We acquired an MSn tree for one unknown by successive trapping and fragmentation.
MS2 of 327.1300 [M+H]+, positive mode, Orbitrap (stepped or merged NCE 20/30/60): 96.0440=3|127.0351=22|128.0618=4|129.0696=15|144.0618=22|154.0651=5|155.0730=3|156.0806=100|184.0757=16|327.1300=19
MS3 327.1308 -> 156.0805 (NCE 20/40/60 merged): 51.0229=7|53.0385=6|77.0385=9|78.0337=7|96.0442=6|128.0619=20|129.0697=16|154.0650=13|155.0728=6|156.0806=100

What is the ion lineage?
C19H17F2N2O+ -(C8H7F2NO)-> C11H10N+
Question: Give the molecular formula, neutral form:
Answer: C19H16F2N2O
Question: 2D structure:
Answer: O=C(Cc1cccn1-c1ccccc1)NCc1cc(F)ccc1F
Question: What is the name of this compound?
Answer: N-[(2,5-DIFLUOROPHENYL)METHYL]-2-(1-PHENYL-1H-PYRROL-2-YL)ACETAMIDE
